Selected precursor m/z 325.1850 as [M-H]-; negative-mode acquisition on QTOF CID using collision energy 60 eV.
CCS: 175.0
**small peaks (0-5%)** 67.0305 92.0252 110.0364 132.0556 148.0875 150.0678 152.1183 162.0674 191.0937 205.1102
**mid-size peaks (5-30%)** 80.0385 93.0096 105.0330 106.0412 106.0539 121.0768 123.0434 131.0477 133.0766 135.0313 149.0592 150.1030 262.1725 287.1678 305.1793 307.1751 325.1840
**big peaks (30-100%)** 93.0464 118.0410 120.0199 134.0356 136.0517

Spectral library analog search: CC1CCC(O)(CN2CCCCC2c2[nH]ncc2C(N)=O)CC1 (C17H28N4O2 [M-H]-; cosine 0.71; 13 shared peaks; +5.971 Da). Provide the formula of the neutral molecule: C16H24F2N4O. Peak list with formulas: 136.0517 C6H6N3O-; 134.0356 C6H4N3O-; 120.0199 C5H2N3O-. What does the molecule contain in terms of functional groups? amide, tertiary amine, piperidine, pyrazole. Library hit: 5-{1-[(4,4-difluorocyclohexyl)methyl]piperidin-2-yl}-1H-pyrazole-4-carboxamide. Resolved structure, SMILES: NC(=O)c1cn[nH]c1C1CCCCN1CC1CCC(F)(F)CC1.
